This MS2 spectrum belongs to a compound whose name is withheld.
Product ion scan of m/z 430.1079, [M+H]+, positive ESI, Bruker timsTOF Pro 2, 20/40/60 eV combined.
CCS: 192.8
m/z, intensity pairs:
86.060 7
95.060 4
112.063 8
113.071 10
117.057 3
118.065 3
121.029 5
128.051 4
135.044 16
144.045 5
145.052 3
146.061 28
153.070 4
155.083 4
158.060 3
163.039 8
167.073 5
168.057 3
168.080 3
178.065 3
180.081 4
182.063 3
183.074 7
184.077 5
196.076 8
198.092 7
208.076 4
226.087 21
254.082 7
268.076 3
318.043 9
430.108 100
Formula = C20H19N3O6S
Smiles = Cc1noc(NS(=O)(=O)c2ccc(NC(=O)C3COc4ccccc4O3)cc2)c1C
